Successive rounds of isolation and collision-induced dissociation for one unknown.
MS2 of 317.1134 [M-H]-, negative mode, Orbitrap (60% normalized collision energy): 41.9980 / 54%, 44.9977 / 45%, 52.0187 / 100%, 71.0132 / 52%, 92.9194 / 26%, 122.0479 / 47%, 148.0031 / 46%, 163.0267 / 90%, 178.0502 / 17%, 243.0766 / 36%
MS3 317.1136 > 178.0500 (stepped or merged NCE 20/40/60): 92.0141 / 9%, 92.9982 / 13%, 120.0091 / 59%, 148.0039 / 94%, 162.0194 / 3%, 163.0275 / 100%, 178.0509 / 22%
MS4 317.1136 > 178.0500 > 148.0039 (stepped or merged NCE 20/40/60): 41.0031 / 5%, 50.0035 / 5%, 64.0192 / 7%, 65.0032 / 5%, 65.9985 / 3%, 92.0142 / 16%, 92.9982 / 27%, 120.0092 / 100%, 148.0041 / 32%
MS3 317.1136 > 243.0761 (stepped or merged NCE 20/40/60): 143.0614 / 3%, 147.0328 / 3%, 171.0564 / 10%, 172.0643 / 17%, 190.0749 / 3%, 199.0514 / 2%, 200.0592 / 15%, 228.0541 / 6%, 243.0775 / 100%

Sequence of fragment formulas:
C16H17N2O5- -(C7H9NO2)-> C9H8NO3- -(C2H6)-> C7H2NO3-
C16H17N2O5- -(C3H6O2)-> C13H11N2O3-
What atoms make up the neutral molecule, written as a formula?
C16H18N2O5
Can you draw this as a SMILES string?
COc1cc(C(=O)Nc2onc3c2CCC3)cc(OC)c1OC
